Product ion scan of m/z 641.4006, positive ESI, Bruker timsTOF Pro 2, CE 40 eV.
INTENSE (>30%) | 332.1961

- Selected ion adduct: [2M+Na]+
- What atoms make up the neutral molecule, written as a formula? C16H27N3O3
